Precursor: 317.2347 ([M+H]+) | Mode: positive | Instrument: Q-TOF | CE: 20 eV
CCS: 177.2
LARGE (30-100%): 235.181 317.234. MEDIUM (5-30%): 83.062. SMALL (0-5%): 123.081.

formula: C18H28N4O
rdbe: 7
smiles: CCN1CCN(C(=O)C2=CCCCCC2)CC1c1nccn1C
